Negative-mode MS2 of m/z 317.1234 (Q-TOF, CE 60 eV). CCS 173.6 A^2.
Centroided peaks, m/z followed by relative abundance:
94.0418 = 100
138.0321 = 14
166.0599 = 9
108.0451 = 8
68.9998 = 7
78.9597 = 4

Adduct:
[M-H]-
Formulas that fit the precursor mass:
C13H17F3N4O2 (+1.0 ppm), C11H22F3N2O3P (-4.2 ppm), C12H21F3O6 (+5.2 ppm), C15H18N4O4 (-6.7 ppm); 47 CHNOPSFCl formulas within 10 ppm
Neutral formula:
C13H17F3N4O2
Assign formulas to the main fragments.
138.0321 C5H4N3O2-
Key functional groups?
ester; tertiary amine; pyrrolidine; pyrimidine; trifluoromethyl
Identify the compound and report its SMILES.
n1c(NC2CCN(CC(F)(F)F)C2)ccnc1C(=O)OCC
Name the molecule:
ethyl 4-{[1-(2,2,2-trifluoroethyl)pyrrolidin-3-yl]amino}pyrimidine-2-carboxylate
